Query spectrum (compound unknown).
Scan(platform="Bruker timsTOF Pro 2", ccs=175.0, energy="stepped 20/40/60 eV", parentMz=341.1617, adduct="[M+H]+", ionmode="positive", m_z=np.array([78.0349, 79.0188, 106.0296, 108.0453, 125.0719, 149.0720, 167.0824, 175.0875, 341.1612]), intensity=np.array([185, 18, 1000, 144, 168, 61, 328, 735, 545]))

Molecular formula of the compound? C18H20N4O3. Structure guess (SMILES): CC(=O)NCc1cc(OC2CCN(Cc3ccc(C#N)o3)C2)ccn1. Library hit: N-{[4-({1-[(5-cyanofuran-2-yl)methyl]pyrrolidin-3-yl}oxy)pyridin-2-yl]methyl}acetamide.
